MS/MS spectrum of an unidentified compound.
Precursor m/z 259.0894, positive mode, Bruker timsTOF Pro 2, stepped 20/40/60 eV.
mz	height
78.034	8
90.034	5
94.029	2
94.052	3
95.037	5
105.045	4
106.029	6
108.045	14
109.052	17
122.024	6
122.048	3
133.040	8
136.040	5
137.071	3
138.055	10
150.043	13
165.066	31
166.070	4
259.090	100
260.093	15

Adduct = [M+H]+
Formula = C11H12F2N2O3
Smiles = COc1ccc(C(=O)N2CC(O)(C(F)F)C2)cn1
